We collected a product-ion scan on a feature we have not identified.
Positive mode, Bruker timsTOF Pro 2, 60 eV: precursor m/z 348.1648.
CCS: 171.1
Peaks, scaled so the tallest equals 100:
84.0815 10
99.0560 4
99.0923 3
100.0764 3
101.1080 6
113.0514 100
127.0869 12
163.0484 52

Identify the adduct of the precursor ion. [M+H]+. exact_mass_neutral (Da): 347.1569. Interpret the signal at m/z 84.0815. C5H10N+. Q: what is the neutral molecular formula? C14H20F3N5O2. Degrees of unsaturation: 6. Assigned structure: FC(F)(F)C(NC(=O)N1CCCN(C(C)=O)CC1)c1cnn(C)c1.
